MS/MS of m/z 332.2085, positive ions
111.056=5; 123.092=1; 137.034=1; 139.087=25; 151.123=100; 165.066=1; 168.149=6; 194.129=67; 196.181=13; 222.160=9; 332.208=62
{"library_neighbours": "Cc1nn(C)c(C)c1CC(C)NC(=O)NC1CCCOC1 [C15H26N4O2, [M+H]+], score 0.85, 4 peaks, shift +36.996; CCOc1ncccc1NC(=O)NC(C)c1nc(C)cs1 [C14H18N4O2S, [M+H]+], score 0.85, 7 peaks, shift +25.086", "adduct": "[M+H]+", "formula": "C17H25N5O2", "name": "1-(2-ethoxypyridin-3-yl)-3-[1-(1,3,5-trimethyl-1H-pyrazol-4-yl)propan-2-yl]urea", "smiles": "CCOc1ncccc1NC(=O)NC(C)Cc1c(C)nn(C)c1C", "instrument": "Bruker timsTOF Pro 2", "collision_energy": "20 eV", "ccs": "177.5"}
